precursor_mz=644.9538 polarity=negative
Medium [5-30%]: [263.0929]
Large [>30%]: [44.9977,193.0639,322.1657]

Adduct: [M+HCOO]-
Formula: C25H19Br2ClN4O2
Precursor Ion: C26H20Br2ClN4O4-
Smiles: O=C(c1cnn2cc(Br)ccc12)N1CCN(C(=O)c2ccc(Br)cc2)C(c2ccc(Cl)cc2)C1
Name: eIF4A3-IN-2
Instrument: Orbitrap ID-X, MSn scans merged into one pseudo-MS2
Collision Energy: merged NCE 15/20/40/60
